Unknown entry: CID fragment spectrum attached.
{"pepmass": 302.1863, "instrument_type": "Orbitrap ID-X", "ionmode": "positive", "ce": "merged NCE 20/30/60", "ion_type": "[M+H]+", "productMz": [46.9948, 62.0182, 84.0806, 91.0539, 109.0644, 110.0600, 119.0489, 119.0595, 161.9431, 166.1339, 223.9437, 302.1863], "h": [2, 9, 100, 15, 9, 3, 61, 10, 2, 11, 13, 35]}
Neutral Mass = 301.1790
Precursor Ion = C17H24N3O2+
Fragments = 166.1339 C9H16N3+; 119.0489 C8H7O+; 110.0600 C6H8NO+; 91.0539 C7H7+; 84.0806 C5H10N+
Formula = C17H23N3O2
Rdbe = 8
Class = Toluenes
Groups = amide, tertiary amine, benzene ring, pyrrolidine
Smiles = Cc1ccc(C(=O)N2CCN(C(=O)CN3CCCC3)C2)cc1
